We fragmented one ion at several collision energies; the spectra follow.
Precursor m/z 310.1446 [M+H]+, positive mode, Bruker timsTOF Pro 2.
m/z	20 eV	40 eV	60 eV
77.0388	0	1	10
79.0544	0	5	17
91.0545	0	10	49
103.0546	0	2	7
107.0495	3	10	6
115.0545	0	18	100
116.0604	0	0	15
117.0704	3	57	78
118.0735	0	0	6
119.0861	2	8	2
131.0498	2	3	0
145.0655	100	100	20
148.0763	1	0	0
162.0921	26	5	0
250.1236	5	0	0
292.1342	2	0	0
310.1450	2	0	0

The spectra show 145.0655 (C10H9O+) as the strongest signal at low energy, with 115.0545 (C9H7+) taking its place at high energy.
formula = C19H19NO3
smiles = O=C(O)CC(NC(=O)c1cccc2c1CCC2)c1ccccc1
